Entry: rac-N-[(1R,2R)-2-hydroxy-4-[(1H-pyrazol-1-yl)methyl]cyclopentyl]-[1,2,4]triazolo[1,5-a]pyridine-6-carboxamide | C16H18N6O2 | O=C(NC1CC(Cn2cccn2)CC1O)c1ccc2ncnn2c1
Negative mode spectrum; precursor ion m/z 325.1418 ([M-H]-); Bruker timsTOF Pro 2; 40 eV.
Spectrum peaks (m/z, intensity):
-----
- 67.0308 = 12
- 91.0318 = 9
- 108.0450 = 2
- 118.0413 = 100
-----
